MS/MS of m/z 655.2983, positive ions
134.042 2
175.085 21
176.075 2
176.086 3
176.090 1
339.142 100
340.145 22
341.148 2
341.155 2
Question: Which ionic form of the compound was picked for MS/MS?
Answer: [2M+Na]+
Question: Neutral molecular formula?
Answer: C16H20N4O3
Question: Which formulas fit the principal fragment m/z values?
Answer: 339.142 C16H20N4NaO3+, 175.085 C8H12N2NaO+
Question: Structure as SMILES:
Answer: c1c(C)noc1C1CCCN1C(=O)NCc1cccnc1OC
Question: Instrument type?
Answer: Bruker timsTOF Pro 2
Question: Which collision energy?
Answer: 60 eV
Question: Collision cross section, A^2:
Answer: 245.2
